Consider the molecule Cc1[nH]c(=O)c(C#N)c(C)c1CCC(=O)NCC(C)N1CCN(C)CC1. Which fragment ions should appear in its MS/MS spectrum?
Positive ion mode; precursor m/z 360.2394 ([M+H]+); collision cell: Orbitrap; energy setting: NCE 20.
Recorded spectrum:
101.1072, 23 "C5H13N2+" | 260.1396, 27 "C14H18N3O2+" | 360.2396, 100 "C19H30N5O2+"
